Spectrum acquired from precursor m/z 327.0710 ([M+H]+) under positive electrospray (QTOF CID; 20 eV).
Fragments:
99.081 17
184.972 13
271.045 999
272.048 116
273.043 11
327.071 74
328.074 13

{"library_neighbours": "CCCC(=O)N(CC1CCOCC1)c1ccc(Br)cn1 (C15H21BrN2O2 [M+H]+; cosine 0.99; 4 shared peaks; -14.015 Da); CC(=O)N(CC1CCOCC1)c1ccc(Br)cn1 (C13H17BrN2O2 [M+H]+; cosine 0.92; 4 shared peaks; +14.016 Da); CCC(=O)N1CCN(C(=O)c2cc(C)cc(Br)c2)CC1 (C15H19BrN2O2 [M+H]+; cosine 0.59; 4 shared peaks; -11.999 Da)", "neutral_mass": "326.0630", "formula": "C14H19BrN2O2", "name": "N-(5-bromopyridin-2-yl)-N-[(oxan-4-yl)methyl]propanamide", "smiles": "Brc1ccc(N(CC2CCOCC2)C(=O)CC)nc1"}
